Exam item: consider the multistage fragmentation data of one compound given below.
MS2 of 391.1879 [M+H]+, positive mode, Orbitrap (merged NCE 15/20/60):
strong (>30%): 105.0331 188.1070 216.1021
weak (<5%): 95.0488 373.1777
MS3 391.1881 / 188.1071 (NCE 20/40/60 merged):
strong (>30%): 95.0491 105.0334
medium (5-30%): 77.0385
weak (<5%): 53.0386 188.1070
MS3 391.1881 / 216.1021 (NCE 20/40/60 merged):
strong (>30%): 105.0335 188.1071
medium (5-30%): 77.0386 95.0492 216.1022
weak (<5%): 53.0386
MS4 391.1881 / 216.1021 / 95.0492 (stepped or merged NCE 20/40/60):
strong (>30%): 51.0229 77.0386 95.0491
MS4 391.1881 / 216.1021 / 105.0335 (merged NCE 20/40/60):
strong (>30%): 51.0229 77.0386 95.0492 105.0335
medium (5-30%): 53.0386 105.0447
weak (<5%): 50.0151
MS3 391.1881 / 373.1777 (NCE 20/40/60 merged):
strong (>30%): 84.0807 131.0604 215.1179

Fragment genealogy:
C21H23N6O2+, minus C9H9N5O gives C12H14NO+
C21H23N6O2+, minus C8H9N5 gives C13H14NO2+, minus C7H7NO gives C6H7O+
C21H23N6O2+, minus C8H9N5 gives C13H14NO2+, minus C6H9NO gives C7H5O+
C21H23N6O2+, minus H2O gives C21H21N6O+
So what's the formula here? C21H22N6O2
Predicted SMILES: O=C(NCc1nnnn1-c1ccccc1)C1CCCCN1C(=O)c1ccccc1
